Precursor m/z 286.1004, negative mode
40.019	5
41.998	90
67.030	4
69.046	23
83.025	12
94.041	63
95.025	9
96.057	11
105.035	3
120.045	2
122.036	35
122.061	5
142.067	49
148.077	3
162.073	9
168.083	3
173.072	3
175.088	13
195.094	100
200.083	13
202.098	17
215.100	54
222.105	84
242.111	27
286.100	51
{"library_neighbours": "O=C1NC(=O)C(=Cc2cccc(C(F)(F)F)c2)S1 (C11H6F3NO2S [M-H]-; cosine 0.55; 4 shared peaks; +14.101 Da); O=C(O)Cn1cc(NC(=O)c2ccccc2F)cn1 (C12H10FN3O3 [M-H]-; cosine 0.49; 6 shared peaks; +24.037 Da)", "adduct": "[M-H]-", "candidate_formulas": "C12H15F2N3O3 (-1.6 ppm), C8H22N3O4PS (+2.8 ppm), C7H21N5O3S2 (-3.2 ppm); 15 CHNOPSFCl formulas within 5 ppm", "formula": "C12H15F2N3O3", "smiles": "O=C(O)Cn1cc(NC(=O)C2CCC(F)(F)CC2)cn1", "instrument": "Orbitrap ID-X, MSn scans merged into one pseudo-MS2", "collision_energy": "stepped or merged NCE 20/30/40/60"}
